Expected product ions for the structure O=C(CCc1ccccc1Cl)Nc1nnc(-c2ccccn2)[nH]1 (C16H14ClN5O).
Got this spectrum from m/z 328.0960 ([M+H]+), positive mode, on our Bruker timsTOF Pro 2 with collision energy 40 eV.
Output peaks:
{162.078 100 C7H8N5+; 107.060 13; 139.032 10 C8H8Cl+; 103.054 5 C8H7+; 105.045 4}
CCS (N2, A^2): 166.7
